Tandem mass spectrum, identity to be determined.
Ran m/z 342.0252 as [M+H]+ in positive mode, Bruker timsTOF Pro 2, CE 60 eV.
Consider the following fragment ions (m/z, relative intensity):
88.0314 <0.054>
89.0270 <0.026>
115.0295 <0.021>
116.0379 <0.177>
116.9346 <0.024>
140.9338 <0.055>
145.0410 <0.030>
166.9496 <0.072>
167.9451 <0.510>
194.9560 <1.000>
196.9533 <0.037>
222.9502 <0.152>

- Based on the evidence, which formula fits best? C13H13BrFN3O2
- Annotated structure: O=C(c1ccc2c(Br)cnn2c1)N1CCC(F)(CO)C1
